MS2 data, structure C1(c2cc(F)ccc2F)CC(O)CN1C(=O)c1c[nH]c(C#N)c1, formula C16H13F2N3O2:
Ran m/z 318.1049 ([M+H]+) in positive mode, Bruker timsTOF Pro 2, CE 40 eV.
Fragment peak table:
-----
86.061 = 4
91.030 = 5
105.046 = 2
119.025 = 100
127.037 = 3
145.045 = 5
162.072 = 3
165.051 = 15
182.078 = 19
-----
